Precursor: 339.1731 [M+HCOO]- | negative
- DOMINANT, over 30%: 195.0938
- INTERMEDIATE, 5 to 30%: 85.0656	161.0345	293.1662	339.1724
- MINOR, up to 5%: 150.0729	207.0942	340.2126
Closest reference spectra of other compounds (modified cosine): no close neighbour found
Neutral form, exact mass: 294.1744
Possible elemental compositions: C16H23FN2O2 (+1.8 ppm), C14H28FO3P (-3.8 ppm), C15H28ClFO2 (-4.4 ppm); 13 CHNOPSFCl formulas within 10 ppm
Suggest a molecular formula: C16H23FN2O2
Neutral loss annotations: CH2O2 (formic acid from the adduct) to 293.1662
SMILES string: O=C(NCCCc1cccc(F)c1)NCCC1(O)CCC1
Instrument: Bruker timsTOF Pro 2
CE: stepped 20/40/60 eV
CCS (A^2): 183.5
